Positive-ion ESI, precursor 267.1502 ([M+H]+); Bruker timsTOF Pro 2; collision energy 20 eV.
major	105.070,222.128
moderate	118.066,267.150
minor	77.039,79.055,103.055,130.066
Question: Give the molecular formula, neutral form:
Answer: C17H18N2O
Question: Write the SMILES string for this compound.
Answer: Cc1ccccc1CN1c2ccccc2CC1C(N)=O
